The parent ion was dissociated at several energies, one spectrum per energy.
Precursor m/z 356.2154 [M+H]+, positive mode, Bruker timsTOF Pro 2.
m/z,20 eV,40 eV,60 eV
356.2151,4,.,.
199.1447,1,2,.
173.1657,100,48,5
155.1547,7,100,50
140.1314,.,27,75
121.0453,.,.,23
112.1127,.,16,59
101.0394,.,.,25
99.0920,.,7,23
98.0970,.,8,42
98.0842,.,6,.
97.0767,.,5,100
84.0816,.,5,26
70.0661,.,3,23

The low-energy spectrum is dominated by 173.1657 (C9H21N2O+), the high-energy spectrum by 97.0767 (C5H9N2+).
{"formula": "C18H27F2N3O2", "smiles": "CC1CN(CC(C)(C)O)CCN1C(=O)NCCc1cc(F)ccc1F"}
